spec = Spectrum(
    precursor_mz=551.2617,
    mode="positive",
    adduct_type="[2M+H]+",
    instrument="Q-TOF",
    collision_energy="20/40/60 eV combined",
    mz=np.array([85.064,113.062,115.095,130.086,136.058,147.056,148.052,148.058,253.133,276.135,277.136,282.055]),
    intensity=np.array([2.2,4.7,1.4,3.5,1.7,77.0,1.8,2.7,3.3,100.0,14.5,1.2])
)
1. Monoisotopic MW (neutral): 275.1270
2. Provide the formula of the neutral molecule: C14H17N3O3
3. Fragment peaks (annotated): 276.135 C14H18N3O3+, 147.056 C8H7N2O+, 130.086 C6H12NO2+
4. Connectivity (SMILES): O=C(NCc1ccc2[nH]c(=O)[nH]c2c1)C1CCCOC1
